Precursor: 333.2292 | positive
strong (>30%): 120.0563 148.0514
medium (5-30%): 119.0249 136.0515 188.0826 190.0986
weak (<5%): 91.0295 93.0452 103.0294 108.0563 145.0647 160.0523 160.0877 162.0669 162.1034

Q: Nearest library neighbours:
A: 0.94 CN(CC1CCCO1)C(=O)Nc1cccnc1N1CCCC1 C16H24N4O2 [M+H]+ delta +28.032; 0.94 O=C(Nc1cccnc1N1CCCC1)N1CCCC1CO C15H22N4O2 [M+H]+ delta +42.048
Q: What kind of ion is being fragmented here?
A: [M+H]+
Q: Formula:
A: C18H28N4O2
Q: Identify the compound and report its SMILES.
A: CC(C)(C)C1CN(C(=O)Nc2cccnc2N2CCCC2)CCO1
Q: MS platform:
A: Bruker timsTOF Pro 2
Q: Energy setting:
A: 60 eV
Q: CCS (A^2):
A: 187.7
